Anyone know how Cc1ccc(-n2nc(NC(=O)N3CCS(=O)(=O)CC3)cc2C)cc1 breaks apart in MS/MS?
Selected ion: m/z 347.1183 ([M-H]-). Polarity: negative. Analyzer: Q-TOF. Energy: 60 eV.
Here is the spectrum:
- above 30% of base peak: 63.963 [O2S-], 95.048, 106.066, 156.082, 186.105
- 5-30%: 77.979 [CH2O2S-], 104.051, 131.061, 134.028 [C4H8NO2S-], 134.033, 145.081, 146.072, 155.061 [C10H7N2-], 157.080, 169.078 [C11H9N2-], 171.077
- below 5%: 78.986 [CH3O2S-], 90.985 [C2H3O2S-]
CCS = 193.0
